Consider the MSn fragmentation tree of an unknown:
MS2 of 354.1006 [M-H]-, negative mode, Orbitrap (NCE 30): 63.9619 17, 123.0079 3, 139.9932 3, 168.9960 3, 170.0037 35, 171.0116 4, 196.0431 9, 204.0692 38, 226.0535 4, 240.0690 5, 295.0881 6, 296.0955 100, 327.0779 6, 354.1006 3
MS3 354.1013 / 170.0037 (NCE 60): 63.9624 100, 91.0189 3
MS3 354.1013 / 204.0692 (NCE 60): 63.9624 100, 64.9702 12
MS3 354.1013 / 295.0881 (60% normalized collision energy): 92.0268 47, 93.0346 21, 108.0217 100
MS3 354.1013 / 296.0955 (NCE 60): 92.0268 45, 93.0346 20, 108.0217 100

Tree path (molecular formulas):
C16H20NO6S-, minus C9H14NO3 gives C7H6O3S-
C16H20NO6S-, minus C8H6O3 gives C8H14NO3S-
C16H20NO6S-, minus C2H3O2 gives C14H17NO4S-
C16H20NO6S-, minus C2H2O2 gives C14H18NO4S-
1. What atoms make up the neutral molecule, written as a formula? C16H21NO6S
2. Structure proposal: COc1cc(C(=O)O)ccc1S(=O)(=O)N(CC1CCOC1)C1CC1
